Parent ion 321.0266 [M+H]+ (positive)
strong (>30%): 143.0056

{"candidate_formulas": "C10H7F3N4O3S (+0.7 ppm), C11H11F2N2O3PS (-0.9 ppm), C15H10ClFN2OS (+2.1 ppm), C14H10FN2O2PS (+2.7 ppm), C13H6F2N4O2S (+4.3 ppm); 46 CHNOPSFCl formulas within 5 ppm", "formula": "C15H10ClFN2OS", "smiles": "Fc1cccc(Cl)c1CSc1nnc(-c2ccccc2)o1", "instrument": "Orbitrap ID-X", "collision_energy": "NCE 30"}
